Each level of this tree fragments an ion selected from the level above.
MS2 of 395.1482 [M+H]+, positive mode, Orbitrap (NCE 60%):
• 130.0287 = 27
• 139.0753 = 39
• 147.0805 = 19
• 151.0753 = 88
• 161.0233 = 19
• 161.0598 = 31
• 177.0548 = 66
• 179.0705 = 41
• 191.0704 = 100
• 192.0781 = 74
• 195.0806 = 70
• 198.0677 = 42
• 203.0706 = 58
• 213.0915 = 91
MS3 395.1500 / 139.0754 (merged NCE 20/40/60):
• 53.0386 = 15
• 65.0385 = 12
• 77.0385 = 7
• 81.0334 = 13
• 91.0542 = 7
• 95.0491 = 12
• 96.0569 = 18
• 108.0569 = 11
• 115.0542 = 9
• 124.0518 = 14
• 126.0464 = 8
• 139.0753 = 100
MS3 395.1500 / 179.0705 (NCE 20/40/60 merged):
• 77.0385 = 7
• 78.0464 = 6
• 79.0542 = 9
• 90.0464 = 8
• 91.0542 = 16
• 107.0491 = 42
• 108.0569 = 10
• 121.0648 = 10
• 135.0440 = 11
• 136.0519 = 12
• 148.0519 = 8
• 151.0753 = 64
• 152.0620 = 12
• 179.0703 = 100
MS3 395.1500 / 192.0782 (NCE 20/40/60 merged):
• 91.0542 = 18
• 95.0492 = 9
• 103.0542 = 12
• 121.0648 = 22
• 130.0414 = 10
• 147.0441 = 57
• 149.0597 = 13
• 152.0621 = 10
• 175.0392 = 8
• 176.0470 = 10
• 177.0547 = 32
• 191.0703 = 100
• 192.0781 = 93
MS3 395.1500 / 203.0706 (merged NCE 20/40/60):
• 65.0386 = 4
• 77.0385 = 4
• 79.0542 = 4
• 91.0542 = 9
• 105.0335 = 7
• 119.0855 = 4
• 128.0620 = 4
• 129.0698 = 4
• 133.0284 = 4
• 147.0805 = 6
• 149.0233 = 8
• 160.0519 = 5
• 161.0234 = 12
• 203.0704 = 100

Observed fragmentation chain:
C23H23O6+, minus C15H12O4 gives C8H11O2+
C23H23O6+, minus C13H12O3 gives C10H11O3+
C23H23O6+, minus C12H11O3 gives C11H12O3+
C23H23O6+, minus C11H12O3 gives C12H11O3+
{"formula": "C23H22O6", "name": "Deguelin", "smiles": "O=C1c2ccc3c(c2OC2COc4cc(OC)c(OC)cc4C12)C=CC(C)(C)O3"}
